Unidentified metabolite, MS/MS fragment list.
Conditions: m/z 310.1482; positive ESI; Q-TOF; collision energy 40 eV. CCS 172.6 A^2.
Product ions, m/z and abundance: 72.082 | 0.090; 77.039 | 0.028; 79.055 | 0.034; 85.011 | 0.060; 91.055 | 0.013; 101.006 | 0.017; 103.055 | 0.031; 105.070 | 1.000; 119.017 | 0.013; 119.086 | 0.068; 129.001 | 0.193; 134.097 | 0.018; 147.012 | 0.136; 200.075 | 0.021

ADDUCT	[M+H]+
FORMULA	C16H23NO3S
GROUPS	amide; benzene ring
SMILES	C1CC(C(=O)NCC(C)(C)c2ccccc2C)CS1(=O)=O
